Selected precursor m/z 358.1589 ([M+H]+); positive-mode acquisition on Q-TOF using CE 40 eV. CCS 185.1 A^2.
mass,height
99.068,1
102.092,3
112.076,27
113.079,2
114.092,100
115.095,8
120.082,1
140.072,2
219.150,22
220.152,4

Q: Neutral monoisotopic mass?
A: 357.1511
Q: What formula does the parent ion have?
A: C19H24N3O2S+
Q: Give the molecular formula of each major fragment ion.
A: 219.150 C13H19N2O+, 114.092 C6H12NO+, 112.076 C6H10NO+
Q: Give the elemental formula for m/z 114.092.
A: C6H12NO+
Q: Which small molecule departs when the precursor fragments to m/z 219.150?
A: C6H5NOS
Q: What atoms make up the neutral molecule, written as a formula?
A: C19H23N3O2S
Q: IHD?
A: 10
Q: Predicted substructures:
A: amide, tertiary amine, thioether, benzene ring, pyridine, morpholine
Q: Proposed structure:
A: CC1COCCN1CC(=O)Nc1cccc(CSc2ccccn2)c1
Q: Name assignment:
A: 2-(3-methylmorpholin-4-yl)-N-{3-[(pyridin-2-ylsulfanyl)methyl]phenyl}acetamide
